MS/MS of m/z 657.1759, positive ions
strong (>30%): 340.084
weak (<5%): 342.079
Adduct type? [2M+Na]+. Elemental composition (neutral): C16H16ClN3O2. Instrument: Bruker timsTOF Pro 2. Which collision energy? 20 eV. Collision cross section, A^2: 225.7.
